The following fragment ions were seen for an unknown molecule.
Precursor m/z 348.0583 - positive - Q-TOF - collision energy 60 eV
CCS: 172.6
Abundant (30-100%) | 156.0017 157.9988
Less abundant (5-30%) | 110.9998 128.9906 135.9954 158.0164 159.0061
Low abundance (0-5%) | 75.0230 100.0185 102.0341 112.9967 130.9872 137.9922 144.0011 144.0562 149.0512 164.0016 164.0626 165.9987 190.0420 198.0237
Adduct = [M+H]+
Neutral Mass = 347.0507
Precursor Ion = C13H16ClFN3O3S+
Fragments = 158.0164 C7H6ClFN+, 156.0017 C7H4ClFN+, 128.9906 C6H3ClF+
Formula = C13H15ClFN3O3S
Rdbe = 7
Groups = aniline nitrogen, sulfonamide, benzene ring, aryl fluoride, aryl chloride
Smiles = CCCc1nc(CN(c2ccc(Cl)cc2F)S(C)(=O)=O)no1
Name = N-(4-chloro-2-fluorophenyl)-N-[(5-propyl-1,2,4-oxadiazol-3-yl)methyl]methanesulfonamide
